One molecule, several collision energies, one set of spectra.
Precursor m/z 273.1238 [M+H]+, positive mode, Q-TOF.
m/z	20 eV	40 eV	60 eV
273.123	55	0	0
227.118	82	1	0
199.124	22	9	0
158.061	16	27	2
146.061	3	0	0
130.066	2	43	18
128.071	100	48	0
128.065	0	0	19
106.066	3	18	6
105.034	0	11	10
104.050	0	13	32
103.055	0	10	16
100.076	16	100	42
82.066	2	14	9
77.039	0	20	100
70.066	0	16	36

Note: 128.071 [C6H10NO2+] is the top peak at low CE, replaced by 77.039 [C6H5+] once the energy is high.
Which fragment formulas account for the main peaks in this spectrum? 227.118 C14H15N2O+; 199.124 C13H15N2+; 158.061 C10H8NO+; 130.066 C9H8N+; 128.071 C6H10NO2+; 100.076 C5H10NO+; 82.066 C5H8N+; 77.039 C6H5+
Chemical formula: C15H16N2O3
Which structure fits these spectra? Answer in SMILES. O=C(O)C1CCCN1Cc1cc(-c2ccccc2)no1
